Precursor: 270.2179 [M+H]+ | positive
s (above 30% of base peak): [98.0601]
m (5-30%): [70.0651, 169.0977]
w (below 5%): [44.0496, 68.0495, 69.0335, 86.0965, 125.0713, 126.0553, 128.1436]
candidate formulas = C14H27N3O2 (+1.1 ppm)
formula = C14H27N3O2
fragments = 169.0977 C8H13N2O2+; 98.0601 C5H8NO+; 86.0965 C5H12N+; 70.0651 C4H8N+
diagnostic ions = 70.0651 = pyrrolinium (proline/pyrrolidine immonium)
class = Carboxylic acids and derivatives / Amino acids, peptides, and analogues
name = pramiracetam
smiles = CC(C)N(CCNC(=O)CN1CCCC1=O)C(C)C
instrument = Orbitrap ID-X
collision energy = 60% (normalized)
